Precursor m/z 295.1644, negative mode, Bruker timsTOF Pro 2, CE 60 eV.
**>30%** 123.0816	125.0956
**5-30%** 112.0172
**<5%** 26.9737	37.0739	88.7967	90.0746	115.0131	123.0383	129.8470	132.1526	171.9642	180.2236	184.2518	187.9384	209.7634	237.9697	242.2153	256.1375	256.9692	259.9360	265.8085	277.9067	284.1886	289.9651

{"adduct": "[M-H]-", "neutral_mass": "296.1736", "formula": "C15H24N2O4", "precursor_ion": "C15H23N2O4-", "name": "3-[(3,5-dimethyl-1,2-oxazol-4-yl)(methyl)carbamoyl]-3,5-dimethylhexanoic acid", "smiles": "Cc1noc(C)c1N(C)C(=O)C(C)(CC(=O)O)CC(C)C"}
